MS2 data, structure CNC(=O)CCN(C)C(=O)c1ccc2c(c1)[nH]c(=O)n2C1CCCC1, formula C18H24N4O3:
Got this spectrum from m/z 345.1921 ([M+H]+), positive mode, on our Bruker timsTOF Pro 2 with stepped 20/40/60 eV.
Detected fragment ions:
**Large, >30%** 133.0404; 161.0355; 229.0980
**Medium, 5-30%** 105.0453; 314.1506
**Small, <5%** 345.1924
Ion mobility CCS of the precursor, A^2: 191.9
